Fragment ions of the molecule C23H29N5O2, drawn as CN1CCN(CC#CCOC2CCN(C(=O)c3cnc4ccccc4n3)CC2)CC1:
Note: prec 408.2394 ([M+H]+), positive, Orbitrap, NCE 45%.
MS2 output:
large, above 30% of base peak	113.1075, 70.0651, 408.2417, 147.0556, 240.1141
medium, 5-30%	98.0839, 186.0668, 175.0509, 58.0652, 108.0809, 97.0763, 149.1081, 99.0920, 264.0670, 67.0544, 153.1395, 100.0997
